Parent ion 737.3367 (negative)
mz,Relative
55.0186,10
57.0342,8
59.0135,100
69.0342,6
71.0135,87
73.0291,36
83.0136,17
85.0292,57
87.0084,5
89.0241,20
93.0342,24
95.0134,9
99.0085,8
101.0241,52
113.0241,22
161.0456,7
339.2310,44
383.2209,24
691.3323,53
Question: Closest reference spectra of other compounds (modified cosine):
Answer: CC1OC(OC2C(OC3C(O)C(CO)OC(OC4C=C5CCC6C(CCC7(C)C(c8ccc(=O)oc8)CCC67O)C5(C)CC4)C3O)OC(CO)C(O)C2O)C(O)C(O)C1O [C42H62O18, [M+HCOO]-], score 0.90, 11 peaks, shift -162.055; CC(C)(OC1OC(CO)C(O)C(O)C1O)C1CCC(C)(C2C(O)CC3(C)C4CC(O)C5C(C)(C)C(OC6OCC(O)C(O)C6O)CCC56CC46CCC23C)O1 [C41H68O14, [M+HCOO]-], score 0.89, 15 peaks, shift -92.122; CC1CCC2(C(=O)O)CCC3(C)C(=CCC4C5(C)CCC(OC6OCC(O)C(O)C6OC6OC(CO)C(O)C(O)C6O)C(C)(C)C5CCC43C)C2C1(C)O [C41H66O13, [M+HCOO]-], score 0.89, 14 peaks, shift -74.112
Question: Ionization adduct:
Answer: [M+HCOO]-
Question: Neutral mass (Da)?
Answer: 692.3408
Question: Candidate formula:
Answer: C36H52O13
Question: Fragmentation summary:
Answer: 691.3323 C36H51O13-; 101.0241 C4H5O3-; 85.0292 C4H5O2-; 71.0135 C3H3O2-; 59.0135 C2H3O2-
Question: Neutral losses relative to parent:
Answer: CH2O2 (formic acid from the adduct) to 691.3323
Question: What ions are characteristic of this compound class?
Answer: 113.0241 = hexuronic-acid or hexose ring fragment; 59.0135 = acetate or sugar cross-ring ion
Question: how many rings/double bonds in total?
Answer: 11
Question: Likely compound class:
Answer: Lipids and lipid-like molecules > Steroids and steroid derivatives > Steroid lactones
Question: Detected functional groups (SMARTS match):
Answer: alcohol; glycoside; steroid-type tetracycle
Question: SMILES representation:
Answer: CC1OC(OC2C(CO)OC(OC3C=C4CCC5C(CCC6(C)C(c7ccc(=O)oc7)CCC56O)C4(C)CC3)C(O)C2O)C(O)C(O)C1O
Question: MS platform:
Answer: Orbitrap ID-X
Question: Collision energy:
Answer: NCE 15/20/60 merged
